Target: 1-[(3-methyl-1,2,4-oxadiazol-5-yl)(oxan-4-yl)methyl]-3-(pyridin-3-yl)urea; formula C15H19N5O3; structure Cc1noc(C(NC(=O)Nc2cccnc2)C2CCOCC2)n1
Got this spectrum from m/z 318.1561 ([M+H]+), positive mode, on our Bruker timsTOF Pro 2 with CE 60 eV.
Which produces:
```
- 78.035 (6),
- 93.046 (4),
- 94.030 (4),
- 95.061 (6),
- 121.041 (100)
```
Ion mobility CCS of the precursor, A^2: 184.0
